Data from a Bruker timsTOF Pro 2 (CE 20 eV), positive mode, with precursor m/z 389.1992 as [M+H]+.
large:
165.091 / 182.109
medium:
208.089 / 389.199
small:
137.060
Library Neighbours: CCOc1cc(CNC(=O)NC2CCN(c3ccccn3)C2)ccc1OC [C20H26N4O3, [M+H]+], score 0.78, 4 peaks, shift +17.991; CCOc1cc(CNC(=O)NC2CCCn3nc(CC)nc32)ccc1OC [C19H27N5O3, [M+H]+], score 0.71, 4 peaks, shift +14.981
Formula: C20H25FN4O3
Fragments: 208.089 C10H11FN3O+, 182.109 C9H13FN3+, 165.091 C10H13O2+
Groups: methoxy, urea, benzene ring, pyridine, pyrrolidine, aryl fluoride
Smiles: CCOc1cc(CNC(=O)NC2CCN(c3ncccc3F)C2)ccc1OC
Name: 1-[(3-ethoxy-4-methoxyphenyl)methyl]-3-[1-(3-fluoropyridin-2-yl)pyrrolidin-3-yl]urea
